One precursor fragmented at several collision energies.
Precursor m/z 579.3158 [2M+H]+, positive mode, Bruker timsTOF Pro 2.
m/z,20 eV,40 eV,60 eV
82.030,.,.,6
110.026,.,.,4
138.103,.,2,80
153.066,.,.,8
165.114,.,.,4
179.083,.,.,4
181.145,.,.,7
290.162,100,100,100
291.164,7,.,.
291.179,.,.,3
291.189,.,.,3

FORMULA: C14H19N5O2
SMILES: Cc1cc(C(=O)N2CCn3c(C(C)C)nnc3C2C)on1
